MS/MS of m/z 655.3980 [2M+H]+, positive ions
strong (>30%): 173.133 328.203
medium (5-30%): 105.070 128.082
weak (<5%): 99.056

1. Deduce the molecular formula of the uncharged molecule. C19H25N3O2
2. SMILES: CCc1nnc(CNC(=O)C2(c3ccccc3C)CCCCC2)o1
3. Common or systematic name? N-[(5-ethyl-1,3,4-oxadiazol-2-yl)methyl]-1-(2-methylphenyl)cyclohexane-1-carboxamide
4. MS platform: Bruker timsTOF Pro 2
5. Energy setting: 40 eV
6. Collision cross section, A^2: 251.3
